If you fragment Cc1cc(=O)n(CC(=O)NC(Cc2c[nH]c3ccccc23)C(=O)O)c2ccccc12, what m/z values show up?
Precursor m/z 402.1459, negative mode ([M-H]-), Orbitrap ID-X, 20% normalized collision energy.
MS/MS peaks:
above 30% of base peak: 402.144,203.081,273.086. 5-30%: 158.060,358.154,157.076,172.076,74.024,41.998. below 5%: 116.050,159.092,198.055,98.024,185.071,229.097,243.076.
